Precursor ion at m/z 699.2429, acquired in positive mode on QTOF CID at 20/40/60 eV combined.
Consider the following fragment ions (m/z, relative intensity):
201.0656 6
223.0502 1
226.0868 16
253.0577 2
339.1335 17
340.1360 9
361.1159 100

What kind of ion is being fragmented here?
[2M+Na]+
State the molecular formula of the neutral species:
C19H18N2O4
Main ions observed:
361.1159 C19H18N2NaO4+, 226.0868 C14H12NO2+, 201.0656 C11H9N2O2+
Which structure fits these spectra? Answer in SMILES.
COCc1cc(C(=O)N(C)c2ccccc2Oc2ccccc2)no1
Name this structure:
5-(methoxymethyl)-N-methyl-N-(2-phenoxyphenyl)-1,2-oxazole-3-carboxamide
